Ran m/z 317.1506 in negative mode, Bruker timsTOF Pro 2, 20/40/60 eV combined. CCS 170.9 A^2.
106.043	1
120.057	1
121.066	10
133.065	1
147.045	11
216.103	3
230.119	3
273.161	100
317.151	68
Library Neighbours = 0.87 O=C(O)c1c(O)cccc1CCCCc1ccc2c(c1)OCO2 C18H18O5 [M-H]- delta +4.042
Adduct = [M-H]-
Formula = C17H22N2O4
Precursor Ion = C17H21N2O4-
Fragments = 273.161 C16H21N2O2-, 147.045 C9H7O2-, 121.066 C8H9O-
Smiles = Cc1ccc(CC(=O)N2CCC(CN3CCOC3=O)C2)cc1O
Name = 3-({1-[2-(3-hydroxy-4-methylphenyl)acetyl]pyrrolidin-3-yl}methyl)-1,3-oxazolidin-2-one
